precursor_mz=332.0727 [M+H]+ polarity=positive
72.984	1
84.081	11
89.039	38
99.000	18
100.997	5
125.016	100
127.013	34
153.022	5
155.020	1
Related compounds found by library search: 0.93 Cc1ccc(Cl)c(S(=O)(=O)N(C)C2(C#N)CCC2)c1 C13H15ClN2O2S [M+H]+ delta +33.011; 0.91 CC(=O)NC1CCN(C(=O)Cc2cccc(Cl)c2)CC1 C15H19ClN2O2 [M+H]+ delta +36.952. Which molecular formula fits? C14H18ClNO4S. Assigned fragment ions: 125.016 C7H6Cl+, 89.039 C7H5+, 84.081 C5H10N+. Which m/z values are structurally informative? 125.016 = chlorobenzyl, 84.081 = tetrahydropyridinium (piperidine type). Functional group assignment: carboxylic acid, sulfonamide, benzene ring, piperidine, aryl chloride. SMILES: Cc1ccc(Cl)c(S(=O)(=O)N2CCCCC2CC(=O)O)c1. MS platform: Bruker timsTOF Pro 2. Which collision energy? 60 eV. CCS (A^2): 164.4.
